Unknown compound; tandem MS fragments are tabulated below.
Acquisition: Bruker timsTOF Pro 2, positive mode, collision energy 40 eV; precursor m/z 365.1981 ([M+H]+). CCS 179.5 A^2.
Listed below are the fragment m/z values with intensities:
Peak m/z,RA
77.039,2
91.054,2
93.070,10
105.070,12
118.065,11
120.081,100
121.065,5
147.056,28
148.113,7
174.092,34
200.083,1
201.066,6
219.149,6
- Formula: C21H24N4O2
- Output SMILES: CN(C)Cc1ccccc1CNC(=O)CCn1cnc2ccccc2c1=O
- Exam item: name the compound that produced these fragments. N-({2-[(dimethylamino)methyl]phenyl}methyl)-3-(4-oxo-3,4-dihydroquinazolin-3-yl)propanamide
